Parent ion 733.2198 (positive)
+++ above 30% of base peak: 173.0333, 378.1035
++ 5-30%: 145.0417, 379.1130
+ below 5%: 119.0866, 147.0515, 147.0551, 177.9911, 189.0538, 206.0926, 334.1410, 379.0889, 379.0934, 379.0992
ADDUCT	[2M+Na]+
NEUTRAL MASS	355.1144
FORMULA	C16H16F3N3O3
NAME	5,6-dimethyl-3-oxo-N-{[4-(2,2,2-trifluoroethoxy)phenyl]methyl}-3,4-dihydropyrazine-2-carboxamide
SMILES	c1(CNC(=O)c2nc(C)c(C)[nH]c2=O)ccc(OCC(F)(F)F)cc1
INSTRUMENT	Bruker timsTOF Pro 2
COLLISION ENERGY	60 eV
CCS	255.5
